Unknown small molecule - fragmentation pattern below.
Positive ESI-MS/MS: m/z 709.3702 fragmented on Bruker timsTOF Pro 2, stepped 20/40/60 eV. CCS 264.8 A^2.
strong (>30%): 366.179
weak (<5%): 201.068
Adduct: [2M+Na]+
Formula: C19H25N3O3
Groups: amide; benzene ring; pyrazole
Smiles: Cc1c(C(C)(C)C)nn(-c2ccccc2)c1NC(=O)C1COCCO1
